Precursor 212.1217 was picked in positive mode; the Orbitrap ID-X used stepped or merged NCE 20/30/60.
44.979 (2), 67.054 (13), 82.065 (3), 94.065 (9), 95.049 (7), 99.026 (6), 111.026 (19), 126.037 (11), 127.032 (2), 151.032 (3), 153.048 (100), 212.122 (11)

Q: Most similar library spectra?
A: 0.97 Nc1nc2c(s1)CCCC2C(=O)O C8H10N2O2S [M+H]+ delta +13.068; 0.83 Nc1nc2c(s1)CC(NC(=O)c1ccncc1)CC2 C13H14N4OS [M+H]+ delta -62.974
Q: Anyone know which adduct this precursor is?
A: [M+H]+
Q: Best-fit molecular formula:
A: C10H17N3S
Q: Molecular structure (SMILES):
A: C1(NCCC)CCc2nc(N)sc2C1
